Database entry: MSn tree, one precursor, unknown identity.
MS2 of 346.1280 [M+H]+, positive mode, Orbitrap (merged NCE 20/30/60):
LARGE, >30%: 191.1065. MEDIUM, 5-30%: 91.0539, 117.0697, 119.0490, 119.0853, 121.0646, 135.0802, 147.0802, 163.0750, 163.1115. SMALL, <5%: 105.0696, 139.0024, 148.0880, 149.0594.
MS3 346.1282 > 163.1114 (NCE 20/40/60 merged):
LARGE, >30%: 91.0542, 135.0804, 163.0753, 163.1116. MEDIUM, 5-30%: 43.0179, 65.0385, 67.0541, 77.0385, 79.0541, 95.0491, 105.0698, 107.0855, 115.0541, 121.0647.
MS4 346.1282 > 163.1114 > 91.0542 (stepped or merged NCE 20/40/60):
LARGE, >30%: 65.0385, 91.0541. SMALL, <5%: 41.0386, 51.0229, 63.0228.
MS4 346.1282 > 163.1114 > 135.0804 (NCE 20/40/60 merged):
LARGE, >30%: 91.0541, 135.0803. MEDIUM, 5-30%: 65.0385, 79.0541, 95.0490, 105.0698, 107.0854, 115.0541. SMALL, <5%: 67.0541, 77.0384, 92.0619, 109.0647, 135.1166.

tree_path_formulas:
C18H20NO6+ -(C7H5NO5)-> C11H15O+ -(C4H8O)-> C7H7+
C18H20NO6+ -(C7H5NO5)-> C11H15O+ -(C2H4)-> C9H11O+
Question: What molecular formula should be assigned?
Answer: C18H19NO6
Question: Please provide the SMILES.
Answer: CCOc1cc2c(cc1CNC(=O)c1ccc(C(=O)O)o1)OC(C)C2
Question: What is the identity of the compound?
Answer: 5-{[(5-ethoxy-2-methyl-2,3-dihydro-1-benzofuran-6-yl)methyl]carbamoyl}furan-2-carboxylic acid
